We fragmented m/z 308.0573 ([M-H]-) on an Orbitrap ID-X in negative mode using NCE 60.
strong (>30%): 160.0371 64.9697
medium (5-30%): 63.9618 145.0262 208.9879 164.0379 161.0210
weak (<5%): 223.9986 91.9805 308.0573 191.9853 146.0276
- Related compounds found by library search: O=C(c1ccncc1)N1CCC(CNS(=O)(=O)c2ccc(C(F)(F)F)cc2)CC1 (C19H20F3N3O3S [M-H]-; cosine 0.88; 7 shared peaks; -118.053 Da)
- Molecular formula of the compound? C12H14F3NO3S
- In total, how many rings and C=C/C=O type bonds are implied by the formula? 5
- Resolved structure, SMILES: O=S(=O)(NCC1CCCO1)c1cccc(C(F)(F)F)c1
